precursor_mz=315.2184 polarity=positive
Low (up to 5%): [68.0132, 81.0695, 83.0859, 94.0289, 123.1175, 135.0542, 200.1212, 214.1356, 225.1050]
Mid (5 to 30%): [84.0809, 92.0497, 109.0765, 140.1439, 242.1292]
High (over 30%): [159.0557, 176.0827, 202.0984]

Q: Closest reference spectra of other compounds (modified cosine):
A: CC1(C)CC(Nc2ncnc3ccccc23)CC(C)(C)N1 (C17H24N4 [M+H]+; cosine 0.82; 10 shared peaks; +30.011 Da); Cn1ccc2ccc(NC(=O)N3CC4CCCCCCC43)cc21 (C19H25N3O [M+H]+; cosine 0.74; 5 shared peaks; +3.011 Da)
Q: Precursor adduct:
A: [M+H]+
Q: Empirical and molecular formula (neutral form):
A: C18H26N4O
Q: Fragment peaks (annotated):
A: 242.1292 C14H16N3O+, 202.0984 C11H12N3O+, 176.0827 C9H10N3O+, 159.0557 C9H7N2O+, 140.1439 C9H18N+
Q: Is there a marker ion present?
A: 84.0809 = tetrahydropyridinium (piperidine type)
Q: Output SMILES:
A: Cc1ccc2nc(NC3CC(C)(C)NC(C)(C)C3)cc(=O)n2c1
Q: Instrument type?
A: Bruker timsTOF Pro 2
Q: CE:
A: 40 eV
Q: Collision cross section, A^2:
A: 177.0
